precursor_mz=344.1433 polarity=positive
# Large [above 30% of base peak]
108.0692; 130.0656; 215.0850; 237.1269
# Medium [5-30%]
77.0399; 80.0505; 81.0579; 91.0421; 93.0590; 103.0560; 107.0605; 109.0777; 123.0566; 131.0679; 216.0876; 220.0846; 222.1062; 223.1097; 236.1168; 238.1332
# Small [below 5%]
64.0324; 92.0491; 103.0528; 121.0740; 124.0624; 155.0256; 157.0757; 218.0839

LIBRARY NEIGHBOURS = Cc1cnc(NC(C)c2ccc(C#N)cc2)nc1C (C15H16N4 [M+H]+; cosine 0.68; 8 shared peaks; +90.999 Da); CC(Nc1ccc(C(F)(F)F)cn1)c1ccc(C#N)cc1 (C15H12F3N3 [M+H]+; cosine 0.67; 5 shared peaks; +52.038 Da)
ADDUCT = [M+H]+
FORMULA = C18H21N3O2S
FRAGMENTS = 215.0850 C9H15N2O2S+; 130.0656 C9H8N+; 108.0692 C6H8N2+
SMILES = O=S(=O)(CCC)Nc1cccc(NC(C)c2cccc(C#N)c2)c1
NAME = N-(3-{[1-(3-cyanophenyl)ethyl]amino}phenyl)propane-1-sulfonamide
INSTRUMENT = Bruker timsTOF Pro 2
COLLISION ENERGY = 20/40/60 eV combined
CCS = 197.3
